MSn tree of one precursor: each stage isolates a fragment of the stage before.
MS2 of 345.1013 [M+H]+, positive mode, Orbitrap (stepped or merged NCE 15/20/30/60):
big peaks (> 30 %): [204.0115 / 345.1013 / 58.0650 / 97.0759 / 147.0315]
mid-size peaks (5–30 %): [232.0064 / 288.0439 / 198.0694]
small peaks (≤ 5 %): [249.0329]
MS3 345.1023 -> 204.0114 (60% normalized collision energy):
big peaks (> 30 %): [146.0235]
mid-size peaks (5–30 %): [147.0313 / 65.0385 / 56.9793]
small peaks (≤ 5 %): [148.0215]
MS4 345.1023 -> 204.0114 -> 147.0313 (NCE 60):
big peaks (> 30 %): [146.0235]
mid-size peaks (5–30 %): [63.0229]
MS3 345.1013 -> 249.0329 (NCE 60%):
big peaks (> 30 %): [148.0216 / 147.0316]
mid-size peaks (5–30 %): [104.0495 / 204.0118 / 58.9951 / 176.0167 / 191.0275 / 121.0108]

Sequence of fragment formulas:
C16H17N4O3S+ -(C6H11N3O)-> C10H6NO2S+
FORMULA	C16H16N4O3S
SMILES	CNC(C)Cc1noc(-c2cnc(-c3ccc4c(c3)OCO4)s2)n1
